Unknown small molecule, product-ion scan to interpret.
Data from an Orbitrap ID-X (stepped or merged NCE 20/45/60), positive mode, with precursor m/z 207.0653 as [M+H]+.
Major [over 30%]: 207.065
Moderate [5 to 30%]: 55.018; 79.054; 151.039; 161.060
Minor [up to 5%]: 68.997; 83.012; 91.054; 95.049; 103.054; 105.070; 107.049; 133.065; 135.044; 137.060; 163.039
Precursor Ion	C11H11O4+
Formula	C11H10O4
Groups	phenol; alcohol; benzene ring
Smiles	Cc1cc(O)cc2c(=O)oc(CO)cc12
